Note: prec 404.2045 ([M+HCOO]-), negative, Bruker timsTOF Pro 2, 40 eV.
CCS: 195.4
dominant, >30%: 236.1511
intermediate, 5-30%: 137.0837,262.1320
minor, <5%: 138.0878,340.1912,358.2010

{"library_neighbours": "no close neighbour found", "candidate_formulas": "C17H25N7O2 (-1.9 ppm), C15H24F3N7 (+4.9 ppm), C16H29F4NO3 (-5.7 ppm), C11H27F2N7O4 (-8.2 ppm); 37 CHNOPSFCl formulas within 10 ppm", "formula": "C17H25N7O2", "fragments": "358.2010 C17H24N7O2-, 262.1320 C12H16N5O2-, 236.1511 C11H18N5O-, 137.0837 C6H9N4-", "neutral_losses": "CH2O2 (formic acid from the adduct) to 358.2010", "smiles": "C(C(=O)NC1CCOCC1Nc1cc(N(C)C)ncn1)c1cnn(C)c1"}
